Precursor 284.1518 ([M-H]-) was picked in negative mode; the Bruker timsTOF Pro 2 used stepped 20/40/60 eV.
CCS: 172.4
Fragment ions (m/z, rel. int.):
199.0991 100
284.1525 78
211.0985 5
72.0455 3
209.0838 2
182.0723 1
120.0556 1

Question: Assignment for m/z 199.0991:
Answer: C11H11N4-
Question: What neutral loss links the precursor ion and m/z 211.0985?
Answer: C3H7NO
Question: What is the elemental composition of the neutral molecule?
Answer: C15H19N5O
Question: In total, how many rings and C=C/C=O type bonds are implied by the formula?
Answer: 9
Question: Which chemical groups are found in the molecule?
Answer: amide, pyridine, pyrimidine
Question: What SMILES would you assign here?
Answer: CNC(=O)CCNc1nc(-c2ccncc2)nc(C)c1C
